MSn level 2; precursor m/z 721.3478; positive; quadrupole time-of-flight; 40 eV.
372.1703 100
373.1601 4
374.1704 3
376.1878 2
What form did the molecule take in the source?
[2M+Na]+
Neutral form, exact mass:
349.1802
Neutral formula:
C18H24FN3O3
Deduced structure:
CN(Cc1ncc(-c2ccccc2F)o1)CC(O)CN1CCOCC1
